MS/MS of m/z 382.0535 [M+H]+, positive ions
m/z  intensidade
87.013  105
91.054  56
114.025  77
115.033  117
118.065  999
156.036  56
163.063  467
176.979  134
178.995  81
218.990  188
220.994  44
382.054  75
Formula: C15H15N3O5S2
Diagnostic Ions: 91.054 = benzyl/tropylium
Smiles: CC(=O)Nc1nc(C)c(S(=O)(=O)N2c3ccccc3CC2C(=O)O)s1
Instrument: Bruker timsTOF Pro 2
Collision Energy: stepped 20/40/60 eV
Ccs: 182.8
